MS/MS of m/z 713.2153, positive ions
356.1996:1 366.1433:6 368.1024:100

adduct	[2M+Na]+
formula	C17H16FN3O4
instrument	Bruker timsTOF Pro 2
collision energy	20 eV
ccs	252.2
